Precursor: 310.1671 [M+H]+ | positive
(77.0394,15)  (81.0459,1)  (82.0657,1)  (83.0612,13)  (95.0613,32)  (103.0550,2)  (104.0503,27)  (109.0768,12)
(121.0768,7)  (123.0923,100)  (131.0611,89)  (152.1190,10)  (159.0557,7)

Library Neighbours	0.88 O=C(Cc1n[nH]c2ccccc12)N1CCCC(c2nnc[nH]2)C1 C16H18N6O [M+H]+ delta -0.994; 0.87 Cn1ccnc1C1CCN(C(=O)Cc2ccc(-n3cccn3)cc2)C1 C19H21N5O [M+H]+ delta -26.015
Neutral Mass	309.1590
Formula	C17H19N5O
Diagnostic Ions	77.0394 = phenyl
Smiles	Cn1ccnc1C1CCN(C(=O)Cc2n[nH]c3ccccc23)C1
Instrument	Bruker timsTOF Pro 2
Collision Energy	60 eV
